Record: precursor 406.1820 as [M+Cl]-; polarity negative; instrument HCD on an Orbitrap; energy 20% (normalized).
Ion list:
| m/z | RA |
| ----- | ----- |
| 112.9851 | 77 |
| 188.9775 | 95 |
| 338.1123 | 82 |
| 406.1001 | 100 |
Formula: C20H26FN5O
Smiles: c1(F)ccc(-n2cc(CNC(=O)NC3CCN4CCCCC34)c(C)n2)cc1
Name: 3-{[1-(4-fluorophenyl)-3-methyl-1H-pyrazol-4-yl]methyl}-1-(octahydroindolizin-1-yl)urea
